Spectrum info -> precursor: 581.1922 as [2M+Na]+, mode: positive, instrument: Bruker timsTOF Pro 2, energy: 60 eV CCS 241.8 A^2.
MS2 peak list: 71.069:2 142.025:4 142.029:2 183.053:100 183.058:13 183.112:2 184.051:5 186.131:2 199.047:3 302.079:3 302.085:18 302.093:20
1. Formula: C16H13N3O2
2. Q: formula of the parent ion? C32H26N6NaO4+
3. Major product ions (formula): 184.051 C10H6N3O+
4. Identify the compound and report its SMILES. O=C(Cc1ccccc1)Nc1nonc1-c1ccccc1
